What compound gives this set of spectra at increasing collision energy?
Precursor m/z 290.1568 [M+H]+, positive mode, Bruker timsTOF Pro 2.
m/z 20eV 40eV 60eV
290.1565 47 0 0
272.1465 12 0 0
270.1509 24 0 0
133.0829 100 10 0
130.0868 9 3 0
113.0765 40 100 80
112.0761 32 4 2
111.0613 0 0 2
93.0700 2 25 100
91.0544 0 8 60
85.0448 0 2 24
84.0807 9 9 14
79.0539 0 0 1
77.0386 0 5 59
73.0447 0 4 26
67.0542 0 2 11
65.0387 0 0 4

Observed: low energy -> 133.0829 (C7H11F2+) base peak; high energy -> 93.0700 (C7H9+) base peak.
1. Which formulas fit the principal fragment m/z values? 272.1465 C14H20F2NO2+; 270.1509 C14H21FNO3+; 133.0829 C7H11F2+; 113.0765 C7H10F+; 112.0761 C6H10NO+; 93.0700 C7H9+; 91.0544 C7H7+; 85.0448 C5H6F+
2. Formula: C14H21F2NO3
3. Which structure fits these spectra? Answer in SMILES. CC1(C(=O)N2CCCC(C(=O)O)C2)CCC(F)(F)CC1
